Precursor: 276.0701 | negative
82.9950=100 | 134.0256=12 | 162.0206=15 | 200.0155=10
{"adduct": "[M-H]-", "neutral_mass": "277.0773", "formula": "C14H15NO3S", "fragments": "82.9950 C4H3S-", "smiles": "COc1cc(C)c(NC(=O)c2cccs2)cc1OC", "instrument": "Bruker timsTOF Pro 2", "collision_energy": "60 eV", "ccs": "165.4"}
